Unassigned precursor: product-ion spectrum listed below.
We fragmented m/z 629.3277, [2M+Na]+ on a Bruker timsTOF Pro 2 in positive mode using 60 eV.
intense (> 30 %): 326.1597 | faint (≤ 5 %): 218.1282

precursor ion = C30H42N10NaO4+
formula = C15H21N5O2
rdbe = 8
groups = amide; imidazole
smiles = Cc1nc(C(=O)NCC2CCCOC2c2nccn2C)c[nH]1
name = 2-methyl-N-{[(2R,3S)-2-(1-methyl-1H-imidazol-2-yl)oxan-3-yl]methyl}-1H-imidazole-4-carboxamide
